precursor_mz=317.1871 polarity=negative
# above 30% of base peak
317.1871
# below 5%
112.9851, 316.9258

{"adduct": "[M-H]-", "formula": "C18H26N2O3", "instrument": "Orbitrap ID-X", "collision_energy": "20% (normalized)"}
